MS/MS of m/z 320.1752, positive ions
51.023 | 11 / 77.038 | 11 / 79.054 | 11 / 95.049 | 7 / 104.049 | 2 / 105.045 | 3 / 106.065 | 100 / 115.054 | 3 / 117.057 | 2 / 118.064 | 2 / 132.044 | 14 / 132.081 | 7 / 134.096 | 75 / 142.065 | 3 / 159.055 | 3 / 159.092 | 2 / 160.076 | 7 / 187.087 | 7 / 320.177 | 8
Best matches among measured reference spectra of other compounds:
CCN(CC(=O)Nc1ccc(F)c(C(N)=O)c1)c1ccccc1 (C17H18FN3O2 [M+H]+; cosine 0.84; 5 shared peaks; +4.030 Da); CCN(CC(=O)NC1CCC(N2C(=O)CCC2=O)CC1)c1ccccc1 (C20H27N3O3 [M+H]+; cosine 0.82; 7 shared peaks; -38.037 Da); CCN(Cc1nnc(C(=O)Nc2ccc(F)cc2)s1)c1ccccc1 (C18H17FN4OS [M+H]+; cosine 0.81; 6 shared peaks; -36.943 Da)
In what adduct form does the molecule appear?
[M+H]+
Molecular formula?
C20H21N3O
Key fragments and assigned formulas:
187.087 C11H11N2O+, 160.076 C10H10NO+, 134.096 C9H12N+, 132.081 C9H10N+, 132.044 C8H6NO+, 106.065 C7H8N+, 79.054 C6H7+, 77.038 C6H5+
Which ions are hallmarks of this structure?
77.038 = phenyl
Any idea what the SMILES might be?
CCn1cc(NC(=O)N2CCCc3ccccc32)c2ccccc21
MS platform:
Orbitrap ID-X, MSn scans merged into one pseudo-MS2
Energy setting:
NCE 20/30/40/60 merged
